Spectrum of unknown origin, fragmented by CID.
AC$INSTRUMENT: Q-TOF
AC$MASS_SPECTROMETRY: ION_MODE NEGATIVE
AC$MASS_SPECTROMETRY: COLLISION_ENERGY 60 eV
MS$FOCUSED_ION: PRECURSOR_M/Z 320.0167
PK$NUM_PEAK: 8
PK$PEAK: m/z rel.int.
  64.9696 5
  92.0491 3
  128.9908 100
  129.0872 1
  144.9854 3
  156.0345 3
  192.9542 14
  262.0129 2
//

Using [M-H]-, the arithmetic 320.0167 + 1.0073 gives 321.0240 Da for M.
Taking C12H13ClFNO4S from the 85 candidates at 10 ppm (+0.6 ppm error, RDBE 6).
Fragment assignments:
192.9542 C6H3ClFO2S-, loss of C6H9NO2
128.9908 C6H3ClF-, loss of C6H9NO4S
64.9696 HO2S-, loss of C12H11ClFNO2
Structure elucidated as O=C(O)CN(CC1CC1)S(=O)(=O)c1ccc(F)c(Cl)c1; its formula is C12H13ClFNO4S.
